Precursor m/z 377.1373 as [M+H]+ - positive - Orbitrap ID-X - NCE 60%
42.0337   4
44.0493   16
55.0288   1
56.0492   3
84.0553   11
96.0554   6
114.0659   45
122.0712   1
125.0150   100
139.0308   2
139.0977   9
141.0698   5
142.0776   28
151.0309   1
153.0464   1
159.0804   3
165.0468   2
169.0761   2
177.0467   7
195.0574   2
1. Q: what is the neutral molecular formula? C18H21ClN4O3
2. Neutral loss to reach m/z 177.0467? C7H12N4O3
3. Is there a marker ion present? 125.0150 = chlorobenzyl
4. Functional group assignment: carboxylic acid; amide; benzene ring; aryl chloride
5. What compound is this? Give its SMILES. Cc1nnc2n1CC(C(=O)O)N(C(=O)CC(C)Cc1ccc(Cl)cc1)C2
